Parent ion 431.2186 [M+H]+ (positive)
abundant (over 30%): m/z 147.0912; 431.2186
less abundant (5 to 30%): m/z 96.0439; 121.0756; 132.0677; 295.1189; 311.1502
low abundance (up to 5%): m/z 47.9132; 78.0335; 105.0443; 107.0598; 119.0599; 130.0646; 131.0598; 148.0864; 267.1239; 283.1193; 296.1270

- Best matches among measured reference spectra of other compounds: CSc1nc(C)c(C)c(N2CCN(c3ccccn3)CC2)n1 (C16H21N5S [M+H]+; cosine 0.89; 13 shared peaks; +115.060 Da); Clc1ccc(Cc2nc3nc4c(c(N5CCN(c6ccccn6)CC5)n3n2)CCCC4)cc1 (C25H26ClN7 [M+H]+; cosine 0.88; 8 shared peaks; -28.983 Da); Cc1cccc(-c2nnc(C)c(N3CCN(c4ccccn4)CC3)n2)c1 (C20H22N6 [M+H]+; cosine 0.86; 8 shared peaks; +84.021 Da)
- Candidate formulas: C24H26N6O2 (-0.9 ppm), C17H31F4N4O2P (-1.7 ppm), C19H34F3O5P (+4.0 ppm), C22H31N4O3P (-4.8 ppm); 65 CHNOPSFCl formulas within 5 ppm
- Which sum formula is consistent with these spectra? C24H26N6O2
- Total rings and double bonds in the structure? 15
- Can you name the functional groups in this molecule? methoxy, benzene ring, pyridine, piperazine, pyrazole, pyrimidine
- Deduced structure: N1(c2cc(C)nc3cc(-c4ccc(OC)c(OC)c4)nn23)CCN(c2ccccn2)CC1
- Instrument: Orbitrap ID-X
- CE: NCE 20/45/60 merged
